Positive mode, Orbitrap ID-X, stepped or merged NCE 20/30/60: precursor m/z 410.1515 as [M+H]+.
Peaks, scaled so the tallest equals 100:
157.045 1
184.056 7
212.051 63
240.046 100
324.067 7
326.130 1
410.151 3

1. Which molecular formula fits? C22H20FN3O4
2. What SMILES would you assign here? O=C(c1ccc(-c2nc3ccc(F)cc3o2)cc1)N1CCN(C(=O)C2(O)CC2)CC1
